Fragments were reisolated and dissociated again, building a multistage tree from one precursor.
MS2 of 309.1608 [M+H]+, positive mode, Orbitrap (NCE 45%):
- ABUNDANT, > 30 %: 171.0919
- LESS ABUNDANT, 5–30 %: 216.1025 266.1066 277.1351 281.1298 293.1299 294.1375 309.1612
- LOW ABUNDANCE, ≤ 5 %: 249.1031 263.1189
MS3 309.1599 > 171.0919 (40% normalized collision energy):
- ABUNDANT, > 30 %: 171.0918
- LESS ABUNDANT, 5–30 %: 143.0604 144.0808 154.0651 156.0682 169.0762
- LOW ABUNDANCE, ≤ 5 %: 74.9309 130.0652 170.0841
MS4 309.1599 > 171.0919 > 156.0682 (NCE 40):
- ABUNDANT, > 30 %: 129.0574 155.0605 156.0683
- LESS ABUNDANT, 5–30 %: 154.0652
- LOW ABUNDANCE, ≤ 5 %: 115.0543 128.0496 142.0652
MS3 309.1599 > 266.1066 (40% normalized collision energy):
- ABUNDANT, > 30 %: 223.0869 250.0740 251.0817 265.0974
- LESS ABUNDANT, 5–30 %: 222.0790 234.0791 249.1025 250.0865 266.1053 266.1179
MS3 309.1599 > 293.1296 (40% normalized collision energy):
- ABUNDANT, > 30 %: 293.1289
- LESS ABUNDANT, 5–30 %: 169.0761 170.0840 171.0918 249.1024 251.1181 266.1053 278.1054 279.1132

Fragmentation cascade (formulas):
C19H21N2O2+ -(C8H10O2)-> C11H11N2+ -(CH3)-> C10H8N2+
C19H21N2O2+ -(C3H7)-> C16H14N2O2+
C19H21N2O2+ -(CH4)-> C18H17N2O2+
{"formula": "C19H20N2O2", "class": "Methoxybenzenes", "name": "Gts-21", "smiles": "COc1ccc(C=C2CCCN=C2c2cccnc2)c(OC)c1"}
